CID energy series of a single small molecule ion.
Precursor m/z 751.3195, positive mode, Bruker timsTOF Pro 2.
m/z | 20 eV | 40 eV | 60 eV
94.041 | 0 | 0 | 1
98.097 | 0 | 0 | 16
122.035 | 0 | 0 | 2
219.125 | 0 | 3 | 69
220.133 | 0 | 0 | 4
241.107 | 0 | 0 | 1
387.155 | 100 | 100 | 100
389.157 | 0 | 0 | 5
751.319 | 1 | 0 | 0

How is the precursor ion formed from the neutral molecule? [2M+Na]+
Which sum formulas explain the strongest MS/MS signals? 387.155 C19H20N6NaO2+, 219.125 C11H15N4O+, 98.097 C6H12N+
Molecular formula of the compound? C19H20N6O2
Substance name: 3-[2-(5-phenyl-1,2,4-oxadiazol-3-yl)azepane-1-carbonyl]pyrazin-2-amine
What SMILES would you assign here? Nc1nccnc1C(=O)N1CCCCCC1c1noc(-c2ccccc2)n1
